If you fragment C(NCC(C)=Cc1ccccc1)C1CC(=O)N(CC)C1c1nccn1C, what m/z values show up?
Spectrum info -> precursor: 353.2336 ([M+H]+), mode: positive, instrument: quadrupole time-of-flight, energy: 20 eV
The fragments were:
83.061:5 91.055:2 131.086:100 149.072:26 194.130:3 223.156:12 308.176:3 353.235:30
